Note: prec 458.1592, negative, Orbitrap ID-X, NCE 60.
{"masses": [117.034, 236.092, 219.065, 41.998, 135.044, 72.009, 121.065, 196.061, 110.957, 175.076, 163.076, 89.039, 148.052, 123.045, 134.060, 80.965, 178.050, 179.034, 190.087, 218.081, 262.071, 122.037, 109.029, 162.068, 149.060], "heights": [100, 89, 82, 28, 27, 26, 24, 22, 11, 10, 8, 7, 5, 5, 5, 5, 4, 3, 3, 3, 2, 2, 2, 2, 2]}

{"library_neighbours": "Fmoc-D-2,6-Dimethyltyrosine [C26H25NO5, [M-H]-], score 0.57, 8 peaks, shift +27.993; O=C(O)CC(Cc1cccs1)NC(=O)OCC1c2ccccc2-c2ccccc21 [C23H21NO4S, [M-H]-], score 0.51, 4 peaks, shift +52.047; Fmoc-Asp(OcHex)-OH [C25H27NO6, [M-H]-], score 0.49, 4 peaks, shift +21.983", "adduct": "[M-H]-", "neutral_mass": "459.1682", "candidate_formulas": "C16H27ClN9O3P (+0.4 ppm), C12H30Cl2F3N9S (-2.0 ppm), C27H25NO6 (-3.7 ppm); 107 CHNOPSFCl formulas within 5 ppm", "formula": "C27H25NO6", "diagnostic_ions": "41.998 = cyanate", "groups": "carboxylic acid, carbamate, benzene ring", "name": "Fmoc-DOPA(acetonide)-OH", "smiles": "CC1(C)Oc2ccc(CC(NC(=O)OCC3c4ccccc4-c4ccccc43)C(=O)O)cc2O1"}
